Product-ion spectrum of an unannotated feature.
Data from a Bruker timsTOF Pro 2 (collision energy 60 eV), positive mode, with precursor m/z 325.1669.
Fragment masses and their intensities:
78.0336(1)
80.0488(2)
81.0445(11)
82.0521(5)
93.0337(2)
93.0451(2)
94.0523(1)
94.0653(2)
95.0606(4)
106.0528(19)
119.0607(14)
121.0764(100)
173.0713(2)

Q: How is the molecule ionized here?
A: [M+H]+
Q: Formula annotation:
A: C18H20N4O2
Q: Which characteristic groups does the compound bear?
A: benzene ring, imidazole
Q: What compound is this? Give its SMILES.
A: CCCOc1cccc(-c2noc(C3CCCc4nccn43)n2)c1
